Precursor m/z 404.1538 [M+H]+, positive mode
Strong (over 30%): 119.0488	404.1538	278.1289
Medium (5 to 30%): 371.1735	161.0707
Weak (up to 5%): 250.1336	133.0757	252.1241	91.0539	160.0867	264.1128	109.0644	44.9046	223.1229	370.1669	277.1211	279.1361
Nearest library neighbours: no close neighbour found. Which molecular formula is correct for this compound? C22H21N5OS. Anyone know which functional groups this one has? amide, thioether, benzene ring, imidazole, pyrimidine. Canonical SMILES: Cc1ccc(C(=O)Nc2ccc3c(c2)nc(CSc2nccc(C)n2)n3C)cc1. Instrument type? Orbitrap ID-X. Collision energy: stepped or merged NCE 20/45/60.
